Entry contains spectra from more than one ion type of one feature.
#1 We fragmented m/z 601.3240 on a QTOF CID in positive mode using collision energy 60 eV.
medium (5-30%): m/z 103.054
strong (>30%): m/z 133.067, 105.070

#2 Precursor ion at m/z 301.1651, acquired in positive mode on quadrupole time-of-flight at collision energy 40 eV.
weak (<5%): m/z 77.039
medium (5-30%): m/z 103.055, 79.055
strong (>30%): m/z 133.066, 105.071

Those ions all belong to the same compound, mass 300.1584 from 601.3240 as [2M+H]+; 300.1578 from 301.1651 as [M+H]+.
FORMULA	C16H20N4O2
FRAGMENTS	from the [M+H]+ precursor, 133.066 C9H9O+, 105.071 C8H9+, 103.055 C8H7+, 77.039 C6H5+
SMILES	Cc1cccc(C(=O)N2CCC(c3nc(=O)[nH][nH]3)CC2)c1C
